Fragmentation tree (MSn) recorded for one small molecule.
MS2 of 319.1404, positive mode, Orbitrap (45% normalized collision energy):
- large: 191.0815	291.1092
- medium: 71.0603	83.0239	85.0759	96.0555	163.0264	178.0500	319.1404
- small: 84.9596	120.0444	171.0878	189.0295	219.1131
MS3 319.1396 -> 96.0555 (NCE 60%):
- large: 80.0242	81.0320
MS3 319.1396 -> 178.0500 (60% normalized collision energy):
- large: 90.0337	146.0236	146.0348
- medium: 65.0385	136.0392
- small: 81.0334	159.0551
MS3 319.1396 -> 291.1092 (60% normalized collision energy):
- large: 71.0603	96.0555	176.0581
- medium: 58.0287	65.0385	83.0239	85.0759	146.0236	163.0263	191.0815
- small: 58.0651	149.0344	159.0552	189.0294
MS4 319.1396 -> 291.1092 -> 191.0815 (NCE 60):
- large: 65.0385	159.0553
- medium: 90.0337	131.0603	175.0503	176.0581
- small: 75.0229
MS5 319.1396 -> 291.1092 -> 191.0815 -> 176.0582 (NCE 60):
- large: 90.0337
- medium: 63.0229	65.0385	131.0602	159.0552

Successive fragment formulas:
C15H19N4O4+ -(C2H4)-> C13H15N4O4+
Question: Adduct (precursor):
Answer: [M+H]+
Question: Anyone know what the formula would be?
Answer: C15H18N4O4
Question: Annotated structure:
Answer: C(=O)(OCC)c1ccc(Oc2nc(OC)nc(N(C)C)n2)cc1
